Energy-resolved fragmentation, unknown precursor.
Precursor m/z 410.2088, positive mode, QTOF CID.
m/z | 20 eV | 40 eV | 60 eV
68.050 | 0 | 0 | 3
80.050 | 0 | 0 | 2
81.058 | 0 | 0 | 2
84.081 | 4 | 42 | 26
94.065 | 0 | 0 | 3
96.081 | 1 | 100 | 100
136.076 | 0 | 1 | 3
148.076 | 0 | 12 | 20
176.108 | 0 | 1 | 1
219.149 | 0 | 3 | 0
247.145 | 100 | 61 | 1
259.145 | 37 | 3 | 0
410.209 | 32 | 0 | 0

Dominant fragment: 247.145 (C14H19N2O2+) at low energy, 96.081 (C6H10N+) at high energy.
adduct	[M+H]+
fragments	259.145 C15H19N2O2+, 247.145 C14H19N2O2+, 148.076 C9H10NO+, 96.081 C6H10N+, 84.081 C5H10N+
formula	C23H27N3O4
name	N-(2,3-dihydro-1-benzofuran-5-yl)-1-{[(2-methoxyphenyl)carbamoyl]methyl}piperidine-2-carboxamide
smiles	COc1ccccc1NC(=O)CN1CCCCC1C(=O)Nc1ccc2c(c1)CCO2
